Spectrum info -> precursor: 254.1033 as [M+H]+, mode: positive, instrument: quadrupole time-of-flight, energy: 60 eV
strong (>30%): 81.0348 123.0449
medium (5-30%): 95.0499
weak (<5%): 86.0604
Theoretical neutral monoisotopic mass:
253.0950
Ion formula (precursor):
C12H16NO5+
What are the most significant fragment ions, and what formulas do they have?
123.0449 C7H7O2+; 95.0499 C6H7O+; 81.0348 C5H5O+
Product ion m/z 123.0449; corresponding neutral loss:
C5H9NO3
MolecularFormula:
C12H15NO5
Suggested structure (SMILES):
Cc1cc(C(=O)N2CCOC(C(=O)O)C2)c(C)o1
